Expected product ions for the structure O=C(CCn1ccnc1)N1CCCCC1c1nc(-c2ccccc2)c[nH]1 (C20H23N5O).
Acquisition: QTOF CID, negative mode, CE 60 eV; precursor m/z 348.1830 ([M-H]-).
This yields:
s (30-100%): 67.0309,209.1084,193.0794
m (5-30%): 182.0851,226.1324,143.0624,156.0697
